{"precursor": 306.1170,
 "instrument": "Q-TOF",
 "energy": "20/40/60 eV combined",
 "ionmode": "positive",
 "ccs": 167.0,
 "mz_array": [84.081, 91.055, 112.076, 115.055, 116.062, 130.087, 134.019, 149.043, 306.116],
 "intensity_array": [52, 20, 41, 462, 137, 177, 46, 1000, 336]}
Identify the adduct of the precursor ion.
[M+H]+
Neutral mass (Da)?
305.1086
Which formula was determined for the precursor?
C16H20NO3S+
Which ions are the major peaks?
149.043 C9H9S+; 130.087 C6H12NO2+; 116.062 C9H8+; 115.055 C9H7+; 84.081 C5H10N+
Write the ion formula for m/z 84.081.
C5H10N+
Which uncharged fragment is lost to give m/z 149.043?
C7H11NO3
Is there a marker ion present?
91.055 = benzyl/tropylium
What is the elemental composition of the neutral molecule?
C16H19NO3S
Total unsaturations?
8
Which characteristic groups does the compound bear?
carboxylic acid; amide; thioether; benzene ring; pyrrolidine
Annotation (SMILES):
CC1(C(=O)O)CCN(C(=O)C2SCCc3ccccc32)C1
